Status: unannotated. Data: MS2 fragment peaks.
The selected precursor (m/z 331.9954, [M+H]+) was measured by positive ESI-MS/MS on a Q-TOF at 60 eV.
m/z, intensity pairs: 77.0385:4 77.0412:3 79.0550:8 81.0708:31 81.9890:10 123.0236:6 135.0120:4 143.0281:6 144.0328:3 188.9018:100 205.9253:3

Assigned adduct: [M+H]+. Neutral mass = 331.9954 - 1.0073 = 330.9881 Da.
Elemental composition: C12H14BrNO3S, +1.0 ppm, RDBE 6.
MS2 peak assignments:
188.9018 C5H2BrOS+, loss of C7H13NO2
81.9890 C4H2S+, loss of C8H13BrNO3
81.0708 C6H9+, loss of C6H6BrNO3S
79.0550 C6H7+, loss of C6H8BrNO3S
77.0385 C6H5+, loss of C6H10BrNO3S
Substructures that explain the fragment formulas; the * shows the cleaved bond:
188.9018 *C(=O)c1sccc1Br
81.9890 *c1ccsc1*
81.0708 *C1CCC(*)CC1
79.0550 *C1CCC(*)CC1
Thus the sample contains 4-(3-bromothiophene-2-amido)cyclohexane-1-carboxylic acid (C12H14BrNO3S), drawn as O=C(NC1CCC(C(=O)O)CC1)c1sccc1Br.
